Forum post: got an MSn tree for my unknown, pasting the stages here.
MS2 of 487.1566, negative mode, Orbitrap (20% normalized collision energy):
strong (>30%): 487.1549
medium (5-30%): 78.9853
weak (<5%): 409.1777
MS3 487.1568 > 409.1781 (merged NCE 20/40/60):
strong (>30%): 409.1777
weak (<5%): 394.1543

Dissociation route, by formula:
C22H24FN6O4S- -(CH2O2S)-> C21H22FN6O2-
Adduct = [M-H]-
Formula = C22H25FN6O4S
Smiles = c1cccc(NS(C)(=O)=O)c1Nc1nc(Nc2ccc(N3CCOCC3)cc2OC)ncc1F
